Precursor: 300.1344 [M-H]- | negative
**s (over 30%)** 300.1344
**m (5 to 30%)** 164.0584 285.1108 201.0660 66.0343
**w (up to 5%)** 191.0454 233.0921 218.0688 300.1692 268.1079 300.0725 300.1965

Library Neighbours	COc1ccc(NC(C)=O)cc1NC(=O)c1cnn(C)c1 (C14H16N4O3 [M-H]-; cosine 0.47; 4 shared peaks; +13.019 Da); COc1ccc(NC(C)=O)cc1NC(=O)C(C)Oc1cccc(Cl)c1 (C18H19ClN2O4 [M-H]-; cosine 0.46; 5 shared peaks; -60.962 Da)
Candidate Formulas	C11H20ClN7O (-0.4 ppm), C9H16FN9O2 (+1.9 ppm), C16H19N3O3 (-3.2 ppm), C14H18F3N3O (+4.9 ppm); 15 CHNOPSFCl formulas within 5 ppm
Formula	C16H19N3O3
Fragments	285.1108 C15H15N3O3-; 201.0660 C11H9N2O2-; 164.0584 C8H8N2O2-
Neutral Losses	CH3 (a methyl radical) to 285.1108
Smiles	COc1ccc(NC(C)=O)cc1NC(=O)CCn1cccc1
Name	N-[5-(acetylamino)-2-methoxyphenyl]-3-(1H-pyrrol-1-yl)propanamide
Instrument	Orbitrap ID-X
Collision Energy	NCE 20
